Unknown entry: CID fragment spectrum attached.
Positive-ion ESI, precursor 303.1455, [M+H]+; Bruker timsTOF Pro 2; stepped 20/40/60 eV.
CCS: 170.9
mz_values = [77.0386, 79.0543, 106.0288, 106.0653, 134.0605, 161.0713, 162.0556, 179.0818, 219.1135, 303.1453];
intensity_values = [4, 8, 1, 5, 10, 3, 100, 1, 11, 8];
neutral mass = 302.1379
precursor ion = C15H19N4O3+
fragments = 219.1135 C12H15N2O2+, 162.0556 C9H8NO2+, 161.0713 C9H9N2O+, 134.0605 C8H8NO+, 106.0653 C7H8N+
formula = C15H18N4O3
rdbe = 9
groups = amide; pyridine
smiles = Cc1noc(C(C)(C)NC(=O)c2cc3c([nH]c2=O)CCC3)n1
